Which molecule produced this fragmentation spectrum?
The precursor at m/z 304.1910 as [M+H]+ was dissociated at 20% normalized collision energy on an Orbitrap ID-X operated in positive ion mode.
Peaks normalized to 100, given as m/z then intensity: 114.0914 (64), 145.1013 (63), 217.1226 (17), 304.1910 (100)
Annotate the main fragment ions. 217.1226 C14H17O2+; 145.1013 C11H13+; 114.0914 C6H12NO+. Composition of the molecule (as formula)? C18H25NO3. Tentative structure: O=C(OCCN1CCOCC1)C1(c2ccccc2)CCCC1. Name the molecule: 2-(4-morpholinyl)ethyl 1-phenylcyclopentanecarboxylate.
